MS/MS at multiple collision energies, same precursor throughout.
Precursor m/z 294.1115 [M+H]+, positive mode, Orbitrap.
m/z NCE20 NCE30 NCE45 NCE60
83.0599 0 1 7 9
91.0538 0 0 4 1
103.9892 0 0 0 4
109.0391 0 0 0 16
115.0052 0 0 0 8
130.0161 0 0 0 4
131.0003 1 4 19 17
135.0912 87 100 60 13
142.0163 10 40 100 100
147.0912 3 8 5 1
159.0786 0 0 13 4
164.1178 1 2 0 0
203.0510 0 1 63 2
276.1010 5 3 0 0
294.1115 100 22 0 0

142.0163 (C5H5ClN3+) becomes the base peak at high energy, while 294.1115 (C13H17ClN5O+) holds that role at low energy.
{"fragments": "159.0786 C9H9N3+, 142.0163 C5H5ClN3+, 135.0912 C8H11N2+, 109.0391 C5H5N2O+", "formula": "C13H16ClN5O", "smiles": "Cn1nccc1C1(O)CCN(c2ncncc2Cl)CC1"}
